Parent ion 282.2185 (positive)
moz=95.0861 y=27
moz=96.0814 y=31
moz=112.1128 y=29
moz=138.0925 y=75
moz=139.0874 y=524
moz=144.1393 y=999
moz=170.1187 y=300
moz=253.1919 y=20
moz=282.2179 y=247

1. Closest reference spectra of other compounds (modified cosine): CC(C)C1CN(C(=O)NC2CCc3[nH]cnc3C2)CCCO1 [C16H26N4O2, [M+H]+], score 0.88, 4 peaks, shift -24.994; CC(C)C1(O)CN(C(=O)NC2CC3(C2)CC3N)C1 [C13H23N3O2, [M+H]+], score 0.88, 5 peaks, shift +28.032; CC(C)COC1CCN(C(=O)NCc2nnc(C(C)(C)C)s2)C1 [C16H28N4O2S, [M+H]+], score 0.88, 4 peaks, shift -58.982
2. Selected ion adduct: [M+H]+
3. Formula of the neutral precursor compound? C15H27N3O2
4. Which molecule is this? N-{1-aminospiro[2.3]hexan-5-yl}-4-(2-methoxyethyl)piperidine-1-carboxamide
5. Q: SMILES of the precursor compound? COCCC1CCN(C(=O)NC2CC3(C2)CC3N)CC1
6. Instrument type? Bruker timsTOF Pro 2
7. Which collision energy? 20 eV
8. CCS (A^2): 175.6
